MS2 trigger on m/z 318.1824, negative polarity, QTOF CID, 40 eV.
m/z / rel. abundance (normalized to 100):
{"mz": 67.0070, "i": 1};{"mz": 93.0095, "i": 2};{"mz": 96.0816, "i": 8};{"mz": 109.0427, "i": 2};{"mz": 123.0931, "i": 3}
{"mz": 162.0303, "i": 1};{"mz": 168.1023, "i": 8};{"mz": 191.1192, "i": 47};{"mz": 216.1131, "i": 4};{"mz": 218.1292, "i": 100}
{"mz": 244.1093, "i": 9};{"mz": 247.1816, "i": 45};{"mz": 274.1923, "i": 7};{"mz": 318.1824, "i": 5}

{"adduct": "[M-H]-", "formula": "C17H25N3O3", "smiles": "c1c(C(=O)N2C(C(=O)O)CC3CCCCC32)cnn1C(C)(C)C"}
